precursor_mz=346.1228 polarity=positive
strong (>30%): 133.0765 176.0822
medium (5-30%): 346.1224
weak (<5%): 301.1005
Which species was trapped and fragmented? [M+H]+. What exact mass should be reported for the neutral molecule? 345.1147. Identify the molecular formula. C17H19N3O3S. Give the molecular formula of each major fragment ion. 176.0822 C9H10N3O+, 133.0765 C8H9N2+. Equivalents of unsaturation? 10. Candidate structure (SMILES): Cc1ccc(C)c(S(=O)(=O)Nc2ccc3c(c2)CCN3C(N)=O)c1. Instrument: Bruker timsTOF Pro 2. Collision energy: 20 eV. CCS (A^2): 189.9.
